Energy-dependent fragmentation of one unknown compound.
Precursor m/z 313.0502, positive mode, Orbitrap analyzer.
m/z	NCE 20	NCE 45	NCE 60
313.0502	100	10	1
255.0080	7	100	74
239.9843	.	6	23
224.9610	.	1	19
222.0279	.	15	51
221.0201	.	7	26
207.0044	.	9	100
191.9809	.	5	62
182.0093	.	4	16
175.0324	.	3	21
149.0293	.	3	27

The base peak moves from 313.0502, C13H17N2OS3+, at the lowest energy to 207.0044, C9H7N2S2+, at the highest.
1. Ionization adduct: [M+H]+
2. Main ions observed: 255.0080 C10H11N2S3+, 239.9843 C9H8N2S3+, 224.9610 C8H5N2S3+, 222.0279 C10H10N2S2+, 221.0201 C10H9N2S2+, 207.0044 C9H7N2S2+, 191.9809 C8H4N2S2+
3. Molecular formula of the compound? C13H16N2OS3
4. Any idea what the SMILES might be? CSc1nc(SC)c2c3c(sc2n1)COC(C)(C)C3
5. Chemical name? 6,6-dimethyl-2,4-bis(methylsulfanyl)-5,8-dihydro-6H-pyrano[4',3':4,5]thieno[2,3-d]pyrimidine
